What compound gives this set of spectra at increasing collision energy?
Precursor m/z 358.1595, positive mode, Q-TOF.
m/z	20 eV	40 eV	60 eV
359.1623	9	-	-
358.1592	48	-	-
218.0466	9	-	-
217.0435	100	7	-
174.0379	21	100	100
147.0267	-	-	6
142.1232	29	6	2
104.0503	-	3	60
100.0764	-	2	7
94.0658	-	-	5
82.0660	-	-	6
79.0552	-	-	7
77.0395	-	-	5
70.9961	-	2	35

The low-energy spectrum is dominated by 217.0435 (C11H9N2OS+), the high-energy spectrum by 174.0379 (C10H8NS+).
ADDUCT	[M+H]+
FRAGMENTS	217.0435 C11H9N2OS+; 174.0379 C10H8NS+; 142.1232 C8H16NO+; 104.0503 C7H6N+
FORMULA	C19H23N3O2S
SMILES	CC1(C2CC2)CN(C(=O)NCc2csc(-c3ccccc3)n2)CCO1
NAME	2-cyclopropyl-2-methyl-N-[(2-phenyl-1,3-thiazol-4-yl)methyl]morpholine-4-carboxamide
